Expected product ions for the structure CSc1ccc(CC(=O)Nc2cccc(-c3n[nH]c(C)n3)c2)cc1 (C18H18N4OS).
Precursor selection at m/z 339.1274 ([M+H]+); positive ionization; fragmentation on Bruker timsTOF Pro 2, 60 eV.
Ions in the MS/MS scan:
High (>30%): 122.0190 [C7H6S+] 137.0425 [C8H9S+] | Mid (5-30%): 92.0500 [C6H6N+] 107.0609 118.0527 119.0609 121.0113 [C7H5S+] 133.0642 134.0715 147.0798 174.0910 175.0988 [C9H11N4+]
CCS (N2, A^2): 193.3
